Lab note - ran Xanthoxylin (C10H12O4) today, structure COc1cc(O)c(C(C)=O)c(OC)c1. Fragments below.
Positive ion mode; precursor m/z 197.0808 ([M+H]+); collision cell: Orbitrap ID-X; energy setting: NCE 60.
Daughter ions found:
91.0540;1000,
43.0178;688,
95.0490;535,
53.0384;348,
118.0411;302,
103.0540;273,
108.0568;249,
79.0540;244,
65.0384;232,
133.0647;205,
90.0462;177,
81.0333;171,
149.0234;156,
123.0803;135,
167.0341;121,
151.0754;109,
77.0384;102
